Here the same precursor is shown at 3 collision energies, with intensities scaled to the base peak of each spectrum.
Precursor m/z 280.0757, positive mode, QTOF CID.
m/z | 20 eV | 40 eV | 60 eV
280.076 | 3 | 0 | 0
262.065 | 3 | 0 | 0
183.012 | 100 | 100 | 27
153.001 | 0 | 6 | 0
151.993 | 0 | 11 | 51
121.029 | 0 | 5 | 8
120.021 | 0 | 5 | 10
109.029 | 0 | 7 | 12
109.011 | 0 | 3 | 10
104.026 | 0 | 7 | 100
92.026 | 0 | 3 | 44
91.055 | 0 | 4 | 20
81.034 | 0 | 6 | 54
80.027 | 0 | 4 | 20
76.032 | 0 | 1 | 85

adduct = [M+H]+
fragments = 183.012 C8H7O3S+; 109.011 C6H5S+; 76.032 C6H4+
formula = C12H13N3O3S
smiles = Cn1ccc(NC(=O)c2ccccc2S(C)(=O)=O)n1
